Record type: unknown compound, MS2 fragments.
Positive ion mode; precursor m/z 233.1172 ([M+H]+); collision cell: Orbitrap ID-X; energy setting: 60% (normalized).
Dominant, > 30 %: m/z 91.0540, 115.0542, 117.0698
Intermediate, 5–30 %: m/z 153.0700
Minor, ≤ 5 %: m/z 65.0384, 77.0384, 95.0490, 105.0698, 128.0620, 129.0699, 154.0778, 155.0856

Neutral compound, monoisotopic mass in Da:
232.1099
Elemental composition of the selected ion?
C14H17O3+
Annotated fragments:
155.0856 C12H11+; 153.0700 C12H9+; 129.0699 C10H9+; 128.0620 C10H8+; 117.0698 C9H9+; 115.0542 C9H7+; 91.0540 C7H7+; 65.0384 C5H5+
Determine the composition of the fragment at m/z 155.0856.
C12H11+
Mass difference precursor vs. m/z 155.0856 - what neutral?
C2H6O3
Do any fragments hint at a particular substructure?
91.0540 = benzyl/tropylium, 77.0384 = phenyl
Composition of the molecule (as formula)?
C14H16O3
Double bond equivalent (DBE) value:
7
So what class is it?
Phenylpropanoids and polyketides > Kavalactones
Pathway, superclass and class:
Shikimates and Phenylpropanoids; Styrylpyrones
Contained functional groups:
lactone, methoxy, benzene ring
Suggested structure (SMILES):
COC1=CC(=O)OC(CCc2ccccc2)C1
Proper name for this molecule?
Dihydrokavain
